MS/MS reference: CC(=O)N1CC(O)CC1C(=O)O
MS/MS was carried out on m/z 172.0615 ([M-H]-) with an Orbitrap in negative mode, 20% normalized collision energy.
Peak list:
strong (>30%): 130.0506 [C5H8NO3-]
medium (5-30%): 100.0400 [C4H6NO2-] 72.0450 [C3H6NO-] 172.0613 [C7H10NO4-]
